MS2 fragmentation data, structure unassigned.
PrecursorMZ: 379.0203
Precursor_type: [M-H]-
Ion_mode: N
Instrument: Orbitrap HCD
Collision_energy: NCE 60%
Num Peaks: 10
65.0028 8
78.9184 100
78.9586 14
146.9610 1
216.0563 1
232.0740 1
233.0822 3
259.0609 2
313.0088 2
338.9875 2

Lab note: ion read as [M-H]-, so M = 379.0203 + 1.0073 = 380.0276 Da.
The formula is C18H13BrN4O (+0.8 ppm, RDBE 14).
Main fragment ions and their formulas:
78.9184 Br-, loss of C18H12N4O; bromide
65.0028 C4HO-, loss of C14H11BrN4
Each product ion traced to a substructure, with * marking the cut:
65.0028 *C(=O)C#CC
Which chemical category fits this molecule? Organoheterocyclic compounds > Diazanaphthalenes > Benzodiazines
Correct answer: CC#CC(=O)Nc1ccc2ncnc(Nc3cccc(Br)c3)c2c1 with formula C18H13BrN4O
